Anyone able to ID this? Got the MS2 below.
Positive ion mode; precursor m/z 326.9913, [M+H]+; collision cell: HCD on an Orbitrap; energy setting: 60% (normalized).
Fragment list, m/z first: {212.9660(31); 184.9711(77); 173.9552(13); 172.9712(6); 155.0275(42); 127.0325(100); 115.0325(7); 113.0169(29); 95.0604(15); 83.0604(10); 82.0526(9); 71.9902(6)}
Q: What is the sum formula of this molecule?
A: C11H11BrN4OS
Q: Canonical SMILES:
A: Cn1ccnc1SCC(=O)Nc1ccc(Br)cn1
